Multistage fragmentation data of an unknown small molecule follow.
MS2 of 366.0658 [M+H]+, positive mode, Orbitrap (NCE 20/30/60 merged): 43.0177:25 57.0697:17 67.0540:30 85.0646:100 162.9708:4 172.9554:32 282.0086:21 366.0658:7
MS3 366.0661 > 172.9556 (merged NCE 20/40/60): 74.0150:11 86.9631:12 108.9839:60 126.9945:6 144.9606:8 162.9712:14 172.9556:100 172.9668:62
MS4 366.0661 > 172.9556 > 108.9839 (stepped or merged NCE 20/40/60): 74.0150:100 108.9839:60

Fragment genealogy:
C18H18Cl2NO3+ -(C11H15NO2)-> C7H3Cl2O+ -(CHClO)-> C6H2Cl+
Provide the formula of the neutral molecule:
C18H17Cl2NO3
Structure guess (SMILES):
c1cccc(NC(=O)c2cc(Cl)cc(Cl)c2)c1OCC1CCCO1
